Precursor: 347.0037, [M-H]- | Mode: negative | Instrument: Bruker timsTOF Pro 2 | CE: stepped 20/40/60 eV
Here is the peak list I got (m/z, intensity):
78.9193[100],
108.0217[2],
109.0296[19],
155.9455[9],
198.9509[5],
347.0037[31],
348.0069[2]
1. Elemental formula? C15H13BrN2O3
2. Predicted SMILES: O=C(NCC1COc2ccccc2O1)c1ccncc1Br
